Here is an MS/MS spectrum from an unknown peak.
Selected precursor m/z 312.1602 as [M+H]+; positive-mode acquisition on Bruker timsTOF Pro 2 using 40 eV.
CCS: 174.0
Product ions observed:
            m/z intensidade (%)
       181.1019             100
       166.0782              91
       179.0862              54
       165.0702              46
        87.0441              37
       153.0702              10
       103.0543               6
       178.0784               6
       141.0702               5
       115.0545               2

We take [M+H]+, so the intact neutral weighs 312.1602 - 1.0073 = 311.1529 Da.
10 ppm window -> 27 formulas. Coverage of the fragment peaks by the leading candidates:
C19H21NO3 +2.5 ppm, 100%
C9H19F2N7O3 +3.8 ppm, 71%
C17H18FN5 -5.5 ppm, 90%
C13H22N5O2P +5.8 ppm, 84%
C12H18FN7O2 +7.5 ppm, 97%
Consensus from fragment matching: C19H21NO3 (+2.5 ppm error, RDBE 10).
My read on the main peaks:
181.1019 C14H13+, loss of C5H9NO3
179.0862 C14H11+, loss of C5H11NO3
178.0784 C14H10+, loss of C5H12NO3
166.0782 C13H10+, loss of C6H12NO3
165.0702 C13H9+, loss of C6H13NO3
153.0702 C12H9+, loss of C7H13NO3
103.0543 C8H7+, loss of C11H15NO3
87.0441 C4H7O2+, loss of C15H15NO
For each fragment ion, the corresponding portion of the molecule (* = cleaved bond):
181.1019 *CCc1cccc(-c2ccccc2)c1
179.0862 *CCc1cccc(-c2ccccc2)c1
166.0782 *Cc1cccc(-c2ccccc2)c1
165.0702 *Cc1cccc(-c2ccccc2)c1
The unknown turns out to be N-(2-{[1,1'-biphenyl]-3-yl}ethyl)-1,4-dioxane-2-carboxamide; its formula is C19H21NO3 and its SMILES is O=C(NCCc1cccc(-c2ccccc2)c1)C1COCCO1.
